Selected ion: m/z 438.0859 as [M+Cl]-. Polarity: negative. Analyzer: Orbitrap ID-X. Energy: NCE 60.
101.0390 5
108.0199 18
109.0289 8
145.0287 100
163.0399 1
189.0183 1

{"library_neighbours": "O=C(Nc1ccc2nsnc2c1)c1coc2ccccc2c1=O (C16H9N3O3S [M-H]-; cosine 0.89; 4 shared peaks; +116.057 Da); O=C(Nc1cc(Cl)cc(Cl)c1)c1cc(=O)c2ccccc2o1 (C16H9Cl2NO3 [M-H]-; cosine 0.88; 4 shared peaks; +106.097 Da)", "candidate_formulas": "C22H17N3O5 (-0.8 ppm), C16H18N7O4P (+1.8 ppm), C12H23FN3O9P (+2.2 ppm), C23H18FN3OS (+2.6 ppm), C17H20F3N3O3S (-3.1 ppm); 84 CHNOPSFCl formulas within 5 ppm", "formula": "C22H17N3O5", "precursor_ion": "C22H17ClN3O5-", "smiles": "O=C(Nc1cnn(CC2COc3ccccc3O2)c1)c1cc(=O)c2ccccc2o1"}
